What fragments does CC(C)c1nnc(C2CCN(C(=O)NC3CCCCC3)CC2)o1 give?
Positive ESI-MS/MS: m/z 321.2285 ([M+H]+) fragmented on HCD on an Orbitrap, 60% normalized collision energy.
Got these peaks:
S (above 30% of base peak): 55.0539 [C4H7+], 56.0492 [C3H6N+], 80.0491 [C5H6N+], 82.0648 [C5H8N+], 84.0804 [C5H10N+], 109.0756 [C6H9N2+], 110.0597 [C6H8NO+], 111.0549 [C5H7N2O+], 194.1287 [C10H16N3O+], 196.1444 [C10H18N3O+]
M (5-30%): 67.0538 [C5H7+], 69.0695 [C5H9+], 83.0851 [C6H11+], 92.0491 [C6H6N+], 110.0835 [C6H10N2+], 127.0861 [C6H11N2O+], 140.0815, 152.0817 [C7H10N3O+], 179.1180 [C10H15N2O+], 222.1239 [C11H16N3O2+]
